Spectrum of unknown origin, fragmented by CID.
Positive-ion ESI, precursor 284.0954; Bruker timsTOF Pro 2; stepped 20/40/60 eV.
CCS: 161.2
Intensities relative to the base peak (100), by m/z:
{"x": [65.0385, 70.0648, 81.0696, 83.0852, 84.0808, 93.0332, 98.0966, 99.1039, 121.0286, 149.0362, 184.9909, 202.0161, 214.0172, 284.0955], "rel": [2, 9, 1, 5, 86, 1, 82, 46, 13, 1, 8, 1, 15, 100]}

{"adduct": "[M+H]+", "neutral_mass": "283.0878", "fragments": "214.0172 C8H8NO4S+, 121.0286 C7H5O2+, 99.1039 C6H13N+, 98.0966 C6H12N+, 84.0808 C5H10N+", "formula": "C13H17NO4S", "rdbe": "6", "smiles": "CC1CCCN(S(=O)(=O)c2cccc(C(=O)O)c2)C1"}
